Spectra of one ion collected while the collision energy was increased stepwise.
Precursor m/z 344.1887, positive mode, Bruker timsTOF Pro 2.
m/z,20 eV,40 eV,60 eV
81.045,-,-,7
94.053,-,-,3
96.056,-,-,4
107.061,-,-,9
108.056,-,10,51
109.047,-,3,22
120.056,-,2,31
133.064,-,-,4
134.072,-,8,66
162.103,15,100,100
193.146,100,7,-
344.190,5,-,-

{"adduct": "[M+H]+", "formula": "C18H22FN5O", "smiles": "CN(C(=O)NCc1cccc(F)c1)C1CCCN(c2cccnn2)C1"}
